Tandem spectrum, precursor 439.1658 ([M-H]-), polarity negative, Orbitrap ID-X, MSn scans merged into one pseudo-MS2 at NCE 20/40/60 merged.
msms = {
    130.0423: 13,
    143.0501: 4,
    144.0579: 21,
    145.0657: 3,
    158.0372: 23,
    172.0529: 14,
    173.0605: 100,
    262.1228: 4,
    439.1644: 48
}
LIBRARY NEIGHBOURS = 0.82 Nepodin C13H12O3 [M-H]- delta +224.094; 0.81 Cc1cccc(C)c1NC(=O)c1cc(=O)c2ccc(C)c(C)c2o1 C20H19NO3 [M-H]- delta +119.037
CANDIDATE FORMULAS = C11H30ClFN8O5S (-0.4 ppm), C23H28F3O3P (+0.6 ppm), C27H24N2O4 (-1.2 ppm), C24H31ClF2OS (-4.9 ppm); 104 CHNOPSFCl formulas within 5 ppm
FORMULA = C27H24N2O4
SMILES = Cc1cc(O)cc(C)c1C=C1C(=O)N(Cc2ccccc2)C(=O)N(Cc2ccccc2)C1=O
